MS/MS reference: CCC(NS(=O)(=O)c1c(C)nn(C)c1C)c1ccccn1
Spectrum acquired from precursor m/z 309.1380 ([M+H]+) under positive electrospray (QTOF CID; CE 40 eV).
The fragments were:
质荷比        相对强度
92.0500    146
109.0765   29
111.0922   201
120.0813   1000
173.0385   108
199.0541   69
CCS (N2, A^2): 169.1
